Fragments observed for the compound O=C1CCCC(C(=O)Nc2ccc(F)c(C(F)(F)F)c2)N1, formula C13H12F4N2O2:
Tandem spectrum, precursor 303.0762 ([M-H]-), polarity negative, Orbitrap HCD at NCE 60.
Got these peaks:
strong (>30%): 178.0285 [C7H4F4N-]
medium (5-30%): 41.9981 [CNO-] 96.0452 [C5H6NO-]
